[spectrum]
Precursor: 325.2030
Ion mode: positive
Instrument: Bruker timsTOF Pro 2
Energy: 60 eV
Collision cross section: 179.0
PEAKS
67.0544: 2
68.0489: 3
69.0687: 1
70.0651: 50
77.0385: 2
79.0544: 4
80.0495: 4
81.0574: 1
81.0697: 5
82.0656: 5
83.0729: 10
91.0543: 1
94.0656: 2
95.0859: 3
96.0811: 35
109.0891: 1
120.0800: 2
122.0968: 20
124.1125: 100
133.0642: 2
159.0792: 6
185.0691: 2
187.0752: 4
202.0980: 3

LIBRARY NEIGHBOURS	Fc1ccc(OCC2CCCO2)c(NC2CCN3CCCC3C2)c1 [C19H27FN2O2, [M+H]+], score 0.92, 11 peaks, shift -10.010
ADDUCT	[M+H]+
CANDIDATE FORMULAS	C16H33FOS2 (+0.1 ppm), C19H24N4O (+2.2 ppm), C19H32S2 (+3.6 ppm); 24 CHNOPSFCl formulas within 10 ppm
FORMULA	C19H24N4O
FRAGMENTS	124.1125 C8H14N+, 96.0811 C6H10N+, 70.0651 C4H8N+
SMILES	c1cc(OC)ccc1-c1ccnc(NC2CCN3CCCC3C2)n1
